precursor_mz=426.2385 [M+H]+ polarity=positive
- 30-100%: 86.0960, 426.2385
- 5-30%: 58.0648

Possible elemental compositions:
C24H31N3O4 (-0.5 ppm), C18H32N7O3P (+1.9 ppm), C21H32FN3O5 (-3.2 ppm), C25H27N7 (-3.7 ppm), C13H32F4N7O2P (+4.9 ppm); 40 CHNOPSFCl formulas within 5 ppm
Predicted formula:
C24H31N3O4
Interpreted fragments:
86.0960 C5H12N+; 58.0648 C3H8N+
Assigned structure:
CCN(CC)CC(=O)N1N=C(c2ccc(OC)cc2)CC1c1cccc(OC)c1OC
Instrument:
Orbitrap ID-X
Collision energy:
merged NCE 20/30/60
